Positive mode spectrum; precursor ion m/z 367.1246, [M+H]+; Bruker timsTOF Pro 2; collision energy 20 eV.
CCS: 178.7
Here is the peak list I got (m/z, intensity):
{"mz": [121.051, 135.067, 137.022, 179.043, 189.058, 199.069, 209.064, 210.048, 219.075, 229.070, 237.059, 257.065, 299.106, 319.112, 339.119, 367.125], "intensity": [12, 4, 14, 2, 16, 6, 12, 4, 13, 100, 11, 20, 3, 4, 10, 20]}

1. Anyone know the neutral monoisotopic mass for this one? 366.1164
2. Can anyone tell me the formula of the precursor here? C14H14F3N8O+
3. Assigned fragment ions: 219.075 C9H10F3N2O+; 210.048 C9H6F2N3O+; 199.069 C9H9F2N2O+
4. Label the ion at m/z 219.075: C9H10F3N2O+
5. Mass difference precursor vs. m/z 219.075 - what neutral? C5H4N6
6. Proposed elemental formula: C14H13F3N8O
7. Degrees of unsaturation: 11
8. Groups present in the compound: aniline nitrogen, pyrrolidine, trifluoromethyl
9. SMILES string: FC(F)(F)C1(c2nc(C3CC3)no2)CCN(c2nccn3nnnc23)C1
